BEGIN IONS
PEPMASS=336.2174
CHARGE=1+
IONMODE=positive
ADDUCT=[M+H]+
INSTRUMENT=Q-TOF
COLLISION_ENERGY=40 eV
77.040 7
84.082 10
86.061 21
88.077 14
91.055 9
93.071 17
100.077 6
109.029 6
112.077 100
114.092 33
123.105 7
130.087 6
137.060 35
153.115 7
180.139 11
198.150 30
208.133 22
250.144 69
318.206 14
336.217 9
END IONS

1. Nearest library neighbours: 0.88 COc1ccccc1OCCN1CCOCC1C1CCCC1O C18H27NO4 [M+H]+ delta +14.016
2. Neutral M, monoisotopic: 335.2097
3. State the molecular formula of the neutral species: C19H29NO4
4. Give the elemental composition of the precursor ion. C19H30NO4+
5. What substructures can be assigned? alcohol; tertiary amine; benzene ring; morpholine
6. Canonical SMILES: CCOc1ccccc1OCCN1CCOCC1C1CCCC1O
7. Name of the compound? 2-{4-[2-(2-ethoxyphenoxy)ethyl]morpholin-3-yl}cyclopentan-1-ol
